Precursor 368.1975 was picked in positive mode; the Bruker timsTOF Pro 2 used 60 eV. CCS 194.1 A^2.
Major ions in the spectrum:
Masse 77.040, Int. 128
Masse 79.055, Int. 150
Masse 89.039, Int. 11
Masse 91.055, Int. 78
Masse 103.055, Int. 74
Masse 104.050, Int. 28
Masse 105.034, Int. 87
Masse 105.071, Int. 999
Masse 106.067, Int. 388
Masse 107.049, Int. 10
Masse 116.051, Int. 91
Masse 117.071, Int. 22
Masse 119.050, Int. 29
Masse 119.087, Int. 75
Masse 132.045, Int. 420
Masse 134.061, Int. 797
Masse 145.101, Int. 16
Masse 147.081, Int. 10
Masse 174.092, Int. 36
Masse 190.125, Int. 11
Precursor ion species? [M+H]+. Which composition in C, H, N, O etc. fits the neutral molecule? C21H25N3O3. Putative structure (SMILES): O=C(NCC(C)(C)c1cccc(C)c1)C(=O)Nc1ccccc1CC(N)=O.
